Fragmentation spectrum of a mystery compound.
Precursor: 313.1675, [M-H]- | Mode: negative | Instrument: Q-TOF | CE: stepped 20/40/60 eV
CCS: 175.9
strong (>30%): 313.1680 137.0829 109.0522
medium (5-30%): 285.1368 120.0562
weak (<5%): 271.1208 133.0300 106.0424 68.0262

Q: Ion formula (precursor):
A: C17H21N4O2-
Q: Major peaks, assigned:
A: 285.1368 C15H17N4O2-; 137.0829 C6H9N4-; 120.0562 C6H6N3-; 109.0522 C4H5N4-; 68.0262 C2H2N3-
Q: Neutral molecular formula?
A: C17H22N4O2
Q: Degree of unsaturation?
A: 9
Q: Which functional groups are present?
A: amide, benzene ring
Q: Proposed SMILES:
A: CC(C)Oc1ccccc1CC(=O)NC1(c2nnc[nH]2)CCC1
